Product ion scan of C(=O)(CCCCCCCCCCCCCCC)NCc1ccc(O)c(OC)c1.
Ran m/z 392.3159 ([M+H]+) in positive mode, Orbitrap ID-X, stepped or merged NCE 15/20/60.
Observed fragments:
392.3173 4
268.2640 8
239.2372 4
137.0594 100
122.0357 8
94.0409 2
57.0695 2
